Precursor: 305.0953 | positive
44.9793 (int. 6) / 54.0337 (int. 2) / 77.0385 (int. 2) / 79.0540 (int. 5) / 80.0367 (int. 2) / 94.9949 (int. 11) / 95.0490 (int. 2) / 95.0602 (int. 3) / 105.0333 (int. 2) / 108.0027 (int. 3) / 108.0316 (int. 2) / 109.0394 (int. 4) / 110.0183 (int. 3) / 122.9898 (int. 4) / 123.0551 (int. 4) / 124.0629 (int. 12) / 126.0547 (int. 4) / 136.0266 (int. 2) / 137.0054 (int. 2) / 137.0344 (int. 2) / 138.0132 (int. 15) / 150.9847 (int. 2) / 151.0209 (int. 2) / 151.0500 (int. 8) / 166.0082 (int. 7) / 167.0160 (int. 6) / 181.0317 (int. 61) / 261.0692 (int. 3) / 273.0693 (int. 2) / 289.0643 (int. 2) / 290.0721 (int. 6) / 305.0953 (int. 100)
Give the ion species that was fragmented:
[M+H]+
Candidate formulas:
C15H16N2O3S (-0.5 ppm), C13H10F2N6O (-1.3 ppm), C10H16F4N2O2S (+3.8 ppm), C17H17ClO3 (+4.6 ppm); 30 CHNOPSFCl formulas within 5 ppm
MolecularFormula:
C15H16N2O3S
Which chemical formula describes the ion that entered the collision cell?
C15H17N2O3S+
Losses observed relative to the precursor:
CH3 (a methyl radical) to 290.0721
Enter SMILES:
COc1ccc(NC(=O)c2ccc(SC)cc2OC)cn1
MS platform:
Orbitrap ID-X, MSn scans merged into one pseudo-MS2
Collision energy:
stepped or merged NCE 20/40/45/60
